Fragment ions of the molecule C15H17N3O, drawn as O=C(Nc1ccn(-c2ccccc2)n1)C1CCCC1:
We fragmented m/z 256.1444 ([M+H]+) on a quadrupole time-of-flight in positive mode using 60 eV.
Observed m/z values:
mz_array: [69.0700, 77.0388, 89.0390, 91.0548, 104.0498, 106.0658, 116.0501, 118.0649, 119.0616, 132.0690, 133.0754, 142.0532, 143.0606, 160.0868, 170.0719]
intensity_array: [202, 788, 436, 520, 225, 396, 999, 232, 218, 230, 146, 475, 352, 140, 185]
